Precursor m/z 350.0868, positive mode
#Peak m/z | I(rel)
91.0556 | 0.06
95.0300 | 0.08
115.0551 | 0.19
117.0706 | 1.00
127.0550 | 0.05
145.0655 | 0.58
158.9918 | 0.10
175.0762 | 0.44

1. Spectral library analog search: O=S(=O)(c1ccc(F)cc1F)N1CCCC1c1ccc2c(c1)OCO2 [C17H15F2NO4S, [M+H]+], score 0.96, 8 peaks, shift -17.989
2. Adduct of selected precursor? [M+H]+
3. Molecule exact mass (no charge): 349.0784
4. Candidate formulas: C11H16ClN5O6 (+1.8 ppm), C17H16FNO4S (+3.2 ppm), C10H16F4N3O4P (-5.5 ppm), C10H17ClN7O3P (-6.8 ppm); 99 CHNOPSFCl formulas within 10 ppm
5. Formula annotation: C17H16FNO4S
6. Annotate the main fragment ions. 158.9918 C6H4FO2S+; 95.0300 C6H4F+
7. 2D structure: O=S(=O)(c1ccc(F)cc1)N1CCCC1c1ccc2c(c1)OCO2
8. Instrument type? Bruker timsTOF Pro 2
9. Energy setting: 40 eV
10. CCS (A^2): 169.0
